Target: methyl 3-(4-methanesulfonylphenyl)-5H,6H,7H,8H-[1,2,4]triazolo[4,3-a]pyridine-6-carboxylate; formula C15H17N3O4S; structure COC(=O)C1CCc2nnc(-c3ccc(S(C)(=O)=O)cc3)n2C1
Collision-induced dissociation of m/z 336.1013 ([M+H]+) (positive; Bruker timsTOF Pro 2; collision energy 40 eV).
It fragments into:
- Large [over 30%]: 257.116 [C14H15N3O2+],276.080 [C13H14N3O2S+],336.102 [C15H18N3O4S+]
- Medium [5 to 30%]: 197.095,225.089,304.075 [C14H14N3O3S+]
- Small [up to 5%]: 95.061,171.079,182.028,209.039,262.065 [C12H12N3O2S+]
CCS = 181.7
